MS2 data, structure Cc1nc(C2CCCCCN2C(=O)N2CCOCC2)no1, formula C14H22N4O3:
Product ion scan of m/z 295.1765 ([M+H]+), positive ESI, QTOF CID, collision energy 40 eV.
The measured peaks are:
moz: 70.0290 I: 42 id: C3H4NO+
moz: 79.0545 I: 17 id: C6H7+
moz: 81.0701 I: 23 id: C6H9+
moz: 82.0654 I: 12 id: C5H8N+
moz: 96.0809 I: 26 id: C6H10N+
moz: 98.0967 I: 58 id: C6H12N+
moz: 106.0655 I: 22 id: C7H8N+
moz: 109.0760 I: 19 id: C6H9N2+
moz: 114.0551 I: 100 id: C5H8NO2+
moz: 122.0602 I: 11 id: C7H8NO+
moz: 123.0921 I: 64 id: C7H11N2+
moz: 124.0764 I: 19 id: C7H10NO+
moz: 125.0712 I: 21 id: C6H9N2O+
moz: 149.0710 I: 22 id: C8H9N2O+
moz: 166.0977 I: 75 id: C8H12N3O+
moz: 211.1438 I: 15 id: C11H19N2O2+
CCS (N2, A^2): 165.7
